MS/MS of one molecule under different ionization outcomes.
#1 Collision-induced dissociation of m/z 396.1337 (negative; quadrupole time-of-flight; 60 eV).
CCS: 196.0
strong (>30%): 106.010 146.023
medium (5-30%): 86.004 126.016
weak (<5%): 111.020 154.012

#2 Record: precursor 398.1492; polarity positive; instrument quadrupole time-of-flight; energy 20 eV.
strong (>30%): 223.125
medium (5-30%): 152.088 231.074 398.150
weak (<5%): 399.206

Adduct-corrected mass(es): 397.1410 from 396.1337 as [M-H]-; 397.1419 from 398.1492 as [M+H]+.
Question: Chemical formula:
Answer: C19H19F4N3O2
Question: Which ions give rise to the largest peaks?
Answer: from the [M+H]+ precursor, 231.074 C10H10F3N2O+; 223.125 C12H16FN2O+
Question: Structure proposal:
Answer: CN(CC(=O)NCCc1ccc(F)cc1)CC(=O)Nc1ccc(F)c(F)c1F
